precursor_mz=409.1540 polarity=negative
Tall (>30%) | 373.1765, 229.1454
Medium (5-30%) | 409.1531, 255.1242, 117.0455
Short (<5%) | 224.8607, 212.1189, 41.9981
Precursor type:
[M+Cl]-
Calc. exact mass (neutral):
374.1855
Molecular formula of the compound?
C21H22N6O
Assigned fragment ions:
373.1765 C21H21N6O-; 229.1454 C13H17N4-; 117.0455 C7H5N2-
Which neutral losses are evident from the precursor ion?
ClH (hydrogen chloride) to 373.1765
RDBE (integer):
14
Class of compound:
Benzenoids > Benzene and substituted derivatives > N-phenylureas
Structure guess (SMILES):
CN1CCC(NC(=O)Nc2ccc(C#N)cc2)CC1c1nc2ccccc2[nH]1
Compound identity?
Glasdegib
MS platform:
Orbitrap ID-X
Collision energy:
NCE 15/20/60 merged
